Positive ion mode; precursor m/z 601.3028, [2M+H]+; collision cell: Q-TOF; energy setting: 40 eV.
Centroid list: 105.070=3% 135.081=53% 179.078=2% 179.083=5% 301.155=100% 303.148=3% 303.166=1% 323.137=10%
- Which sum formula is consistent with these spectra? C17H20N2O3
- What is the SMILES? COc1ccc(C)cc1CN(C)C(=O)c1ccn(C)c(=O)c1
